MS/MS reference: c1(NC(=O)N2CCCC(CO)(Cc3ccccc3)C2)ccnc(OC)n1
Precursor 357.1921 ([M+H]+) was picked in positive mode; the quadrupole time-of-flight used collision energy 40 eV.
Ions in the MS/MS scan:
91.055	25	C7H7+
96.081	8	C6H10N+
105.070	8	C8H9+
108.056	12	C5H6N3+
109.040	9	C5H5N2O+
117.071	12	C9H9+
126.067	82	C5H8N3O+
127.056	13	C10H7+
129.070	42	C10H9+
143.086	14	C11H11+
152.046	100	C6H6N3O2+
171.117	7	C13H15+
188.144	23	C13H18N+
206.155	36	C13H20NO+
214.124	12	C14H16NO+
232.134	20	C14H18NO2+
